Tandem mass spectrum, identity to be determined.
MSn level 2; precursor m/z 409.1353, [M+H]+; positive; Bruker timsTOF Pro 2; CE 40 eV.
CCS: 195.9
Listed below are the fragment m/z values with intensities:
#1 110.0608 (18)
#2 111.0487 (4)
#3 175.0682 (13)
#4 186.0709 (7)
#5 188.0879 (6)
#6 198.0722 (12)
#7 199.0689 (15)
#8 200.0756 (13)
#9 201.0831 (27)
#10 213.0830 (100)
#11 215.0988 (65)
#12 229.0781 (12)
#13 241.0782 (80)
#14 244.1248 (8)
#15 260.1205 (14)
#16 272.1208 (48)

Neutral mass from [M+H]+: 409.1353 - 1.0073 = 408.1280 Da.
Formula: C18H21FN4O4S, +3.1 ppm, RDBE 10 (one of 194 candidates at 10 ppm).
Here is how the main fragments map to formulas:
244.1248 C14H15FN3+, loss of C4H7NO4S
241.0782 C14H10FN2O+, loss of C4H12N2O3S
229.0781 C13H10FN2O+, loss of C5H12N2O3S
215.0988 C13H12FN2+, loss of C5H10N2O4S
213.0830 C13H10FN2+, loss of C5H12N2O4S
201.0831 C12H10FN2+, loss of C6H12N2O4S
198.0722 C13H9FN+, loss of C5H13N3O4S
175.0682 C10H8FN2+, loss of C8H14N2O4S
Fragment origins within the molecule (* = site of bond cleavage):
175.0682 *C(*)c1cnn(-c2ccc(F)cc2)c1
The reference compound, CN1C(=O)CC(CNC(=O)CS(C)(=O)=O)C1c1cnn(-c2ccc(F)cc2)c1, has the formula C18H21FN4O4S.
